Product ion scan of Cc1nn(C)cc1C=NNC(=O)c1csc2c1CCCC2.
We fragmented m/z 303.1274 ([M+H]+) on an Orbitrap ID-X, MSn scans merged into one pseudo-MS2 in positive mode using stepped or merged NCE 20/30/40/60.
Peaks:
42.034 : 19,
97.011 : 37 [C5H5S+],
122.071 : 42 [C6H8N3+],
137.042 : 13 [C8H9S+],
139.057 : 34 [C8H11S+],
165.037 : 100 [C9H9OS+],
165.077 : 22 [C7H9N4O+],
303.127 : 91 [C15H19N4OS+]
